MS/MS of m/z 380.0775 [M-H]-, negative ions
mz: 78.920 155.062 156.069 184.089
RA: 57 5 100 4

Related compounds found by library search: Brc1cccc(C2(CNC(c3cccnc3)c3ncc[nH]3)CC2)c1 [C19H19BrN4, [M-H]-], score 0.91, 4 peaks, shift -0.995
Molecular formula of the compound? C20H20BrN3
Fragment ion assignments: 156.069 C10H8N2-; 155.062 C10H7N2-; 78.920 Br-
Compound: {[1-(3-bromophenyl)cyclopropyl]methyl}[(1H-imidazol-2-yl)(phenyl)methyl]amine
In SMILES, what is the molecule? c1ccc(C(NCC2(c3cccc(Br)c3)CC2)c2ncc[nH]2)cc1
Which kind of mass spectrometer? Bruker timsTOF Pro 2
Energy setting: 40 eV
Collision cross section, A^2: 188.9
